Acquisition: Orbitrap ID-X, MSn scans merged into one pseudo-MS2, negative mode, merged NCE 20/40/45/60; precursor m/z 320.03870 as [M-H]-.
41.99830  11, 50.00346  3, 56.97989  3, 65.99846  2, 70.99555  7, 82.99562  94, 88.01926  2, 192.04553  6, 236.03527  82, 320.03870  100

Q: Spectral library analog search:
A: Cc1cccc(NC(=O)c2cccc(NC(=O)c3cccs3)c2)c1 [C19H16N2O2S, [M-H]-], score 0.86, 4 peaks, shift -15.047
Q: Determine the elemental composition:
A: C18H11NO3S
Q: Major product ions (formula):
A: 236.03527 C14H6NO3-, 192.04553 C13H6NO-, 82.99562 C4H3S-, 41.99830 CNO-
Q: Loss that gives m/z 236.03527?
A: C4H4S
Q: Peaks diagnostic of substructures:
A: 41.99830 = cyanate
Q: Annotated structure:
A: O=C(Nc1ccc2c(=O)c3ccccc3oc2c1)c1cccs1
